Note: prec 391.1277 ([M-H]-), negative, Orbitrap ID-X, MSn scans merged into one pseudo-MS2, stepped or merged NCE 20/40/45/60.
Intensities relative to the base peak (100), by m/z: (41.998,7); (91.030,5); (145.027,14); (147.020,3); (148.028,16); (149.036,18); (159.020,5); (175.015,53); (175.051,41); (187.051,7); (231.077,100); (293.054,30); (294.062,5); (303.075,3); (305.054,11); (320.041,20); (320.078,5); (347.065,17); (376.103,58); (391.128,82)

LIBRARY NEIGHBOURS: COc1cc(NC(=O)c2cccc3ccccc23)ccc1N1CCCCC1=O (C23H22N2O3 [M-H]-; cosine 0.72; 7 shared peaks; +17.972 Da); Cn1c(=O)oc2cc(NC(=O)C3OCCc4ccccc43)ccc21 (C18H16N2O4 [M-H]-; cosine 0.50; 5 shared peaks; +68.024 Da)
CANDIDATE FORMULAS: C20H19F3N2O3 (+0.5 ppm), C17H24Cl2F2N4 (+0.9 ppm), C11H22F2N4O9 (-1.3 ppm), C9H23Cl2FN10O2 (-4.3 ppm); 75 CHNOPSFCl formulas within 5 ppm
FORMULA: C20H19F3N2O3
FRAGMENTS: 376.103 C19H15F3N2O3-, 320.041 C15H7F3N2O3-, 293.054 C14H8F3N2O2-, 231.077 C12H11N2O3-, 175.051 C9H7N2O2-
SMILES: COc1ccc(NC(=O)c2cccc(C(F)(F)F)c2)cc1N1CCCCC1=O
